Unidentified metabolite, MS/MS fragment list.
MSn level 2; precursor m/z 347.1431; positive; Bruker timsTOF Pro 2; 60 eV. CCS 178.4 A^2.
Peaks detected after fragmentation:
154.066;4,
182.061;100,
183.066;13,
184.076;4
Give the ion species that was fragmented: [M+H]+
Determine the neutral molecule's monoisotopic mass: 346.1351
Q: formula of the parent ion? C18H23N2O3S+
What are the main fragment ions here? 184.076 C12H10NO+; 182.061 C12H8NO+; 154.066 C11H8N+
What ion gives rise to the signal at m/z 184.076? C12H10NO+
What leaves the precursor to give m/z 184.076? C6H13NO2S
Empirical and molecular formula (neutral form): C18H22N2O3S
From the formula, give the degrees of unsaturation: 9
Key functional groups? sulfone, secondary amine, benzene ring, pyridine
Give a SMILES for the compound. CC(NCc1cccnc1Oc1cccc(S(C)(=O)=O)c1)C1CC1
